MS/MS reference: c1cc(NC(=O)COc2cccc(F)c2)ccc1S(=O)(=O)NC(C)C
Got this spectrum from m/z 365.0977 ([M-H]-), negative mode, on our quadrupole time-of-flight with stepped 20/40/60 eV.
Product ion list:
W [up to 5%]: 132.046 [C8H6NO-], 201.059, 93.034 [C6H5O-]
M [5 to 30%]: 186.072, 185.064, 213.070 [C9H13N2O2S-], 91.018 [C6H3O-], 149.048 [C8H7NO2-]
S [over 30%]: 365.098 [C17H18FN2O4S-], 111.025 [C6H4FO-], 307.092 [C15H16FN2O2S-], 214.054
